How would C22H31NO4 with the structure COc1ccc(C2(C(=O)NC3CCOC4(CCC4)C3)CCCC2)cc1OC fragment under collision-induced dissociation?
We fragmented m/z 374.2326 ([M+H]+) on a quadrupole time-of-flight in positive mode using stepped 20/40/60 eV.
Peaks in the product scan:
| m/z | rel. int. | ion |
|---|---|---|
| 79.055 | 37 | C6H7+ |
| 81.071 | 29 | C6H9+ |
| 125.097 | 22 | C8H13O+ |
| 136.053 | 28 | C8H8O2+ |
| 139.076 | 21 | C8H11O2+ |
| 149.060 | 22 | C9H9O2+ |
| 151.076 | 487 | C9H11O2+ |
| 164.084 | 63 | C10H12O2+ |
| 205.123 | 999 | C13H17O2+ |
| 250.145 | 154 | C14H20NO3+ |
| 306.171 | 40 | C17H24NO4+ |
| 374.234 | 222 | C22H32NO4+ |
